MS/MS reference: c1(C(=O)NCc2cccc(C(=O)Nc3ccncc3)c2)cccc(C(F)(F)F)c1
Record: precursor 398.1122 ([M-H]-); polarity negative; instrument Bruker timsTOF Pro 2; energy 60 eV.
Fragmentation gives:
Dominant, >30%: m/z 145.0272
Intermediate, 5-30%: m/z 102.0367, 119.0246, 188.0354, 197.0709, 252.0776
Minor, <5%: m/z 252.0745
CCS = 202.8
